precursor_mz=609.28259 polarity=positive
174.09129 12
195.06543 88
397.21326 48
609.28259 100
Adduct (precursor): [M+H]+
Which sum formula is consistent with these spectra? C33H40N2O9
Peak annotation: 397.21326 C23H29N2O4+; 195.06543 C10H11O4+; 174.09129 C11H12NO+
Which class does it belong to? Alkaloids and derivatives / Yohimbine alkaloids
Q: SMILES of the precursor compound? COC(=O)C1C2CC3c4[nH]c5cc(OC)ccc5c4CCN3CC2CC(OC(=O)c2cc(OC)c(OC)c(OC)c2)C1OC
Identity: reserpine
Commonly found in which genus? Rauvolfia
Instrument: Orbitrap ID-X
Collision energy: NCE 20%
